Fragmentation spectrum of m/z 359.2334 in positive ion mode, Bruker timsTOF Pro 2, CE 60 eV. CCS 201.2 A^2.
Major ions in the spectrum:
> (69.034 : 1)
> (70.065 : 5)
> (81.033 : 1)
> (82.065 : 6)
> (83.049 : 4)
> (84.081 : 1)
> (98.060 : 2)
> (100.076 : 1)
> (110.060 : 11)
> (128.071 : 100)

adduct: [M+H]+
formula: C21H30N2O3
rdbe: 8
name: 1-(2-{4-[2-(4-methylphenyl)ethyl]piperidin-1-yl}-2-oxoethyl)pyrrolidine-3-carboxylic acid
smiles: Cc1ccc(CCC2CCN(C(=O)CN3CCC(C(=O)O)C3)CC2)cc1
